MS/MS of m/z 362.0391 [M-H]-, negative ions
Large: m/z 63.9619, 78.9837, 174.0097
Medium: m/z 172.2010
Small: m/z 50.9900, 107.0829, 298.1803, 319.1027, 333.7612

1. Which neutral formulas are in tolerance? C14H10F5N3OS (-0.3 ppm), C15H19Cl2NO3S (+0.3 ppm), C23H10NO2P (+4.0 ppm), C11H19Cl2NO8 (-6.6 ppm), C12H18ClF3NO2PS (+7.5 ppm); 141 CHNOPSFCl formulas within 10 ppm
2. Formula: C15H19Cl2NO3S
3. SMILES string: CC(C)(C)S(=O)(=O)CC(=O)NC1CC1c1ccc(Cl)cc1Cl
4. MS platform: Bruker timsTOF Pro 2
5. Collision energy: 60 eV
6. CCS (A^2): 209.4
